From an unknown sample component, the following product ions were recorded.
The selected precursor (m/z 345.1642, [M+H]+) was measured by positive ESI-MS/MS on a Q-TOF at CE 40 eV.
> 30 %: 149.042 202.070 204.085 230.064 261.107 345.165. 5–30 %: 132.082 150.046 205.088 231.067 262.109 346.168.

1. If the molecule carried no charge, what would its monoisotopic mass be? 344.1558
2. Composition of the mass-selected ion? C19H25N2O2S+
3. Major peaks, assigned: 261.107 C14H17N2OS+, 230.064 C13H12NOS+, 204.085 C12H14NS+, 202.070 C12H12NS+
4. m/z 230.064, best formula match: C13H12NOS+
5. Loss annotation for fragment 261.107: C5H8O
6. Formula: C19H24N2O2S
7. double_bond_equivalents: 9
8. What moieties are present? amide; alcohol; benzene ring; thiazole
9. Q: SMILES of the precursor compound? Cc1ccc(-c2nc(C)c(C(=O)N(C)C3CCCC3O)s2)c(C)c1
